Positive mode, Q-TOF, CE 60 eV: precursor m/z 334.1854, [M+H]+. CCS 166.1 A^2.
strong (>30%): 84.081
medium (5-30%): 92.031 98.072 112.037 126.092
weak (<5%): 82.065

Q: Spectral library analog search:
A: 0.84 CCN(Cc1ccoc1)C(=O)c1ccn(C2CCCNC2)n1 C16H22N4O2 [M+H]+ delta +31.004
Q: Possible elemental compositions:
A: C14H22F3N5O (+1.4 ppm), C11H24ClN9O (-3.3 ppm), C13H26F3NO5 (+5.5 ppm), C8H25ClFN9O2 (-6.8 ppm); 24 CHNOPSFCl formulas within 10 ppm
Q: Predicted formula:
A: C14H22F3N5O
Q: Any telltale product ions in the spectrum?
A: 84.081 = tetrahydropyridinium (piperidine type)
Q: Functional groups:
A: amide, secondary amine, piperidine, trifluoromethyl
Q: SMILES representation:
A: C(=O)(CCNCC(F)(F)F)N1CCCC(n2nc(C)nc2C)C1
